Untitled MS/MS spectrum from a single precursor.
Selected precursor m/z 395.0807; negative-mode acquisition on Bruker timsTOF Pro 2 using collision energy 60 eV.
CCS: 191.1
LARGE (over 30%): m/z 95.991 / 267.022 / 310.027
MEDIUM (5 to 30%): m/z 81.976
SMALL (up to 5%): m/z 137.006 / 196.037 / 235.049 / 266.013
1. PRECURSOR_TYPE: [M-H]-
2. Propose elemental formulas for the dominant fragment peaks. 310.027 C13H7F3N3OS-
3. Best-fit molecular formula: C17H15F3N4O2S
4. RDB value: 11
5. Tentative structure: CCCNC(=O)Cc1nc2c(-c3cccc(C(F)(F)F)c3)nsc2c(=O)[nH]1
